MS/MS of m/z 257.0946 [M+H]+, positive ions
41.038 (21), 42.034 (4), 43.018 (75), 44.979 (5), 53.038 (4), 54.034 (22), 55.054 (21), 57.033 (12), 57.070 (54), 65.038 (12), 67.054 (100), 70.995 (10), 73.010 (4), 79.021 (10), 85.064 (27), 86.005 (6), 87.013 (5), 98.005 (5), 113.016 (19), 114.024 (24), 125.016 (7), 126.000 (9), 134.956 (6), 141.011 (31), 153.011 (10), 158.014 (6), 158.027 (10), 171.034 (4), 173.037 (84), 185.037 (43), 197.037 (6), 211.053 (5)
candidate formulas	C12H9FN6 (+0.2 ppm), C10H18ClFO4 (-1.7 ppm), C11H16N2O3S (-3.3 ppm); 12 CHNOPSFCl formulas within 5 ppm
formula	C11H16N2O3S
smiles	COC(=O)c1sc(NCC2CCCO2)nc1C
instrument	Orbitrap ID-X
collision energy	NCE 60%
